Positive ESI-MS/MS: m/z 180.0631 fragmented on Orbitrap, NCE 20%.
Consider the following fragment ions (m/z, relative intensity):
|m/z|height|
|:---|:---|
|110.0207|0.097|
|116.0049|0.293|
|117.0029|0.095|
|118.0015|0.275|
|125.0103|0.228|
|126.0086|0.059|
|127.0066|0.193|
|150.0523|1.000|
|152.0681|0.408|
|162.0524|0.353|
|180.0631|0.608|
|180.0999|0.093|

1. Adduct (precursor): [M+H-H2O]+
2. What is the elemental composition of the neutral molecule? C7H10F3NO2
3. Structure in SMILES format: O=C(O)C1CCN(CC(F)(F)F)C1
